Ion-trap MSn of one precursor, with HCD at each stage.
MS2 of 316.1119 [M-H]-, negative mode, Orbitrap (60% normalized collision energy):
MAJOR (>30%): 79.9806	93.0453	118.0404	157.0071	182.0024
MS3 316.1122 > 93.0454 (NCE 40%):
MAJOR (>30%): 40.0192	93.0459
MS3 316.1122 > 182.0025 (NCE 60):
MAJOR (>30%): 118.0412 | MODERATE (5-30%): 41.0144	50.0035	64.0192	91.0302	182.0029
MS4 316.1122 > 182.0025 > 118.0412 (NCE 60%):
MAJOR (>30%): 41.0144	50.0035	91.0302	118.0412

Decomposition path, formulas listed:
C16H18N3O2S- -(C11H13NO2S)-> C5H5N2-
formula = C16H19N3O2S
smiles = NS(=O)(=O)c1cccnc1NCC1(c2ccccc2)CCC1
